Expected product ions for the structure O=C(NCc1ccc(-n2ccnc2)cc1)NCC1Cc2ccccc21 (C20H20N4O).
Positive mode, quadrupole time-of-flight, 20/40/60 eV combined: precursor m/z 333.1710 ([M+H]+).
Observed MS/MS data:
strong (>30%): 200.0825 [C11H10N3O+] 333.1721 [C20H21N4O+] 158.0841 [C10H10N2+]
medium (5-30%): 130.0657 [C9H8N+] 157.0765 [C10H9N2+] 174.1031 [C10H12N3+]
weak (<5%): 144.0686 [C9H8N2+] 145.0760 [C9H9N2+]
